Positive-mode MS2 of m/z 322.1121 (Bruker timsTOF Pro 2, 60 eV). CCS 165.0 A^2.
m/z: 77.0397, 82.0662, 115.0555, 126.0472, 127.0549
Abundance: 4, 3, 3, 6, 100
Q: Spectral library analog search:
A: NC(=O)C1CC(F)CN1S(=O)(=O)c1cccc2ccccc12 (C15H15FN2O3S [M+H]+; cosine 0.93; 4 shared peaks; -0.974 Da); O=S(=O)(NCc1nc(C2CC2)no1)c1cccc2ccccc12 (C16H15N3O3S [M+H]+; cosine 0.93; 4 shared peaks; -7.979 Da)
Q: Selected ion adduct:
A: [M+H]+
Q: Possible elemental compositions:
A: C16H19NO4S (+4.2 ppm), C10H19ClF3N3O3 (-5.9 ppm), C9H14ClF2N9 (+6.1 ppm), C9H13F6N5O (+7.5 ppm); 50 CHNOPSFCl formulas within 10 ppm
Q: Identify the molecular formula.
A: C16H19NO4S
Q: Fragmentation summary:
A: 127.0549 C10H7+, 126.0472 C10H6+, 77.0397 C6H5+
Q: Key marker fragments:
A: 77.0397 = phenyl
Q: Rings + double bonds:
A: 8
Q: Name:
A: [(2S,4R)-4-methoxy-1-(naphthalene-1-sulfonyl)pyrrolidin-2-yl]methanol
Q: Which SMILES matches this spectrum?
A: O=S(=O)(c1cccc2ccccc12)N1CC(OC)CC1CO
